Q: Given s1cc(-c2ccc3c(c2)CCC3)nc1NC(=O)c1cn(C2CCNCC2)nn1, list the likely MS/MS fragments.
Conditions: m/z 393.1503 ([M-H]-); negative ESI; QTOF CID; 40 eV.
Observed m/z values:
mz,intensity,formula
214.0574,100,C12H10N2S-
215.0649,71,C12H11N2S-
239.0644,45,
200.0532,43,C12H10NS-
173.0429,4,
337.1476,2,
Ion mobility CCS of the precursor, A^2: 215.9
